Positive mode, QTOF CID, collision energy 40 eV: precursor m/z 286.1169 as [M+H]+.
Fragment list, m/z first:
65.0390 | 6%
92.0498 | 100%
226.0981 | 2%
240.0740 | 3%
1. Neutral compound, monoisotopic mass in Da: 285.1089
2. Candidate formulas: C13H14F3N3O (+2.5 ppm), C11H19N5S2 (+5.0 ppm), C6H11F4N9 (+8.0 ppm), C10H18F3N3OS (-9.3 ppm); 29 CHNOPSFCl formulas within 10 ppm
3. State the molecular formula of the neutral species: C13H14F3N3O
4. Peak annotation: 240.0740 C11H9F3N3+, 92.0498 C6H6N+
5. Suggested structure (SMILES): OCCCc1cn(Cc2ccccn2)nc1C(F)(F)F
6. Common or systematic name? 3-{1-[(pyridin-2-yl)methyl]-3-(trifluoromethyl)-1H-pyrazol-4-yl}propan-1-ol
